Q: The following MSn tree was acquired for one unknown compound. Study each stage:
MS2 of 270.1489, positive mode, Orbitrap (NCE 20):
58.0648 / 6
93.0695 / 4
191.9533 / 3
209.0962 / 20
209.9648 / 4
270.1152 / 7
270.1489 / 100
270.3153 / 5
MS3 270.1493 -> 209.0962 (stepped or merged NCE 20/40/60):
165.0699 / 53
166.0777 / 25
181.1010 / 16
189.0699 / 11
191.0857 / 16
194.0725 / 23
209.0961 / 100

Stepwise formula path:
C17H20NO2+ -(C2H7NO)-> C15H13O+
- Selected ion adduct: [M+H-H2O]+
- What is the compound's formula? C17H21NO3
- Chemical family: Galanthamine-type amaryllidaceae alkaloids
- SMILES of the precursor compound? COc1ccc2c3c1OC1CC(O)C=CC31CCN(C)C2
- What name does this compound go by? galanthamine
- Reported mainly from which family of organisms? Amaryllidaceae
